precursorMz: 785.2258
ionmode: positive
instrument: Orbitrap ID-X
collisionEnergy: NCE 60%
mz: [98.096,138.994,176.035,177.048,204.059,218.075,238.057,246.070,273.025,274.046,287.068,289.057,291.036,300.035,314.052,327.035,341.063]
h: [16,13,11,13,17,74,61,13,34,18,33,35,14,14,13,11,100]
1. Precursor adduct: [M+H]+
2. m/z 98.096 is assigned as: C6H12N+
3. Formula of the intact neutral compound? C38H37ClN8O7S
4. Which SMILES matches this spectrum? Cc1sc2c(c1C)C(c1ccc(Cl)cc1)=NC(CC(=O)NCCCCNC(=O)COc1cccc3c1C(=O)N(C1CCC(=O)NC1=O)C3=O)c1nnc(C)n1-2
5. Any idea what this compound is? dBET1
